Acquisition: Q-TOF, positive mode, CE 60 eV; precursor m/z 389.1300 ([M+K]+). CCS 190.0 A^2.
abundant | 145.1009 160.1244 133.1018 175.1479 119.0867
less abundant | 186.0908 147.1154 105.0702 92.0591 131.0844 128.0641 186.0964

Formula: C18H26N2O3S
Smiles: Cc1nnc(C(C)S(=O)(=O)Cc2c(C)cc(C(C)(C)C)cc2C)o1
